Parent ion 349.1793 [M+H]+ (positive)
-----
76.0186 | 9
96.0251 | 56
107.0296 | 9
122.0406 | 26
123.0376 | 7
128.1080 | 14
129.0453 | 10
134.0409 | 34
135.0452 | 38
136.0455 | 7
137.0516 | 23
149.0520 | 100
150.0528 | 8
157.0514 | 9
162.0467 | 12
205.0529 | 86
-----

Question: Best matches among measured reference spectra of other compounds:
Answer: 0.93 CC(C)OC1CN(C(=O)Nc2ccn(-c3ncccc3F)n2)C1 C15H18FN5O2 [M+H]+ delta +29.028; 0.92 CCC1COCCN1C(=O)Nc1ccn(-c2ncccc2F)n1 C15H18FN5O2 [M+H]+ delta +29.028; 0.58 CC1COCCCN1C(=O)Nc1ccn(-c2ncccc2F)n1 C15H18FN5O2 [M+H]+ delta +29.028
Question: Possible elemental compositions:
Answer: C16H21FN6O2 (+2.9 ppm), C17H26F2O5 (-8.1 ppm), C11H24N8O3S (+8.1 ppm), C14H20F4N6 (+10.0 ppm); 52 CHNOPSFCl formulas within 10 ppm
Question: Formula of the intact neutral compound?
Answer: C16H21FN6O2
Question: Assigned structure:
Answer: N1(CCNC(=O)Nc2ccn(-c3ncccc3F)n2)CCOC(C)C1
Question: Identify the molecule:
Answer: 3-[1-(3-fluoropyridin-2-yl)-1H-pyrazol-3-yl]-1-[2-(2-methylmorpholin-4-yl)ethyl]urea
Question: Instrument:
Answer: Bruker timsTOF Pro 2
Question: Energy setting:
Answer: 60 eV
Question: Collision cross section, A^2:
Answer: 182.4
